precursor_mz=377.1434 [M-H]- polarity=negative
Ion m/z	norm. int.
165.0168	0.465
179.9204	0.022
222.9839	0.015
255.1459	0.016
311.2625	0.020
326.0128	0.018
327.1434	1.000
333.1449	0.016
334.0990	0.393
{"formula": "C18H20F2N4O3", "precursor_ion": "C18H19F2N4O3-", "smiles": "Cn1nccc1CNC(=O)C1CCCN1C(=O)c1ccccc1OC(F)F", "instrument": "Bruker timsTOF Pro 2", "collision_energy": "stepped 20/40/60 eV", "ccs": "195.3"}
